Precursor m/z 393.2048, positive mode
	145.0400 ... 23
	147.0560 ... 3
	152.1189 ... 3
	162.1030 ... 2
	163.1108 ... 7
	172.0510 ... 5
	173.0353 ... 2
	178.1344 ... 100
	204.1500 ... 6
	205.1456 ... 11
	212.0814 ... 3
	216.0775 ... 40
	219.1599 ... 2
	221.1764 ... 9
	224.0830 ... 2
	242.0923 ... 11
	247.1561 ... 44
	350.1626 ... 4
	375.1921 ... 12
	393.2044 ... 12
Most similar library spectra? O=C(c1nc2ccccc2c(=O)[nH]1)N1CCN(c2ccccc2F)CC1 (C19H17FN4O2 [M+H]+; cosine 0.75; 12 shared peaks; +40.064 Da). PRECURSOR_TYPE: [M+H]+. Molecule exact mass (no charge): 392.1961. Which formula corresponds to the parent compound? C21H24N6O2. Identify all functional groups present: amide; benzene ring; piperazine; pyrimidine. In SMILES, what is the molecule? c1(C(C)C)cc(C)nc(N2CCN(C(=O)c3nc4ccccc4c(=O)[nH]3)CC2)n1. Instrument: Bruker timsTOF Pro 2. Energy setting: 40 eV. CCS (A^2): 193.0.
